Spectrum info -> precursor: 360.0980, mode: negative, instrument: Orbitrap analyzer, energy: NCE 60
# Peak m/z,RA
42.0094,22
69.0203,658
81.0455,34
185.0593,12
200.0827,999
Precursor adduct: [M+Cl]-. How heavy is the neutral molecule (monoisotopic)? 325.1287. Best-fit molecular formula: C15H15N7O2. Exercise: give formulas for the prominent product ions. 200.0827 C11H10N3O-, 81.0455 C4H5N2-, 69.0203 CHN4-. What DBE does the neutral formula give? 12. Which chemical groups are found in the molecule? amide, ketone, benzene ring, imidazole. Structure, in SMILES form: Cn1ccnc1C(=O)c1ccc(NC(=O)CCn2cnnn2)cc1.
